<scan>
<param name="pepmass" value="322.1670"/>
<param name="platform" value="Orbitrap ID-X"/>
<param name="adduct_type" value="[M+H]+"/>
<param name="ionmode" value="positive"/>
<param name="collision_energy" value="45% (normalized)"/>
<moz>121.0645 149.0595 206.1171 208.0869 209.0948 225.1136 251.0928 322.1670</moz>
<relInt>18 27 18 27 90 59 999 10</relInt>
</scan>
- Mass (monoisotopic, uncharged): 321.1590
- Formula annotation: C18H19N5O
- Main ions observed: 251.0928 C14H11N4O+, 225.1136 C13H13N4+, 209.0948 C13H11N3+
- Molecular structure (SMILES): C1(NC(=O)NCc2ccc(-n3cnc4ccccc43)nc2)CCC1
